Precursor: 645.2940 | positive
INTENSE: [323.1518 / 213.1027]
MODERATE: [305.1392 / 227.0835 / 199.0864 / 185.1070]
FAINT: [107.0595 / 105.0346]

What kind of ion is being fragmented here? [2M+H]+
Best-fit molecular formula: C18H18N4O2
Identify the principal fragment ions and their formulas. 323.1518 C18H19N4O2+, 227.0835 C13H11N2O2+, 213.1027 C13H13N2O+
Molecular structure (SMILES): Cc1cc(C)n(Cc2ccc(C(=O)Nc3cnccc3O)cc2)n1
What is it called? 4-[(3,5-dimethyl-1H-pyrazol-1-yl)methyl]-N-(4-hydroxypyridin-3-yl)benzamide
Which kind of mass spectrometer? Bruker timsTOF Pro 2
Which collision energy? 20/40/60 eV combined
CCS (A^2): 241.3
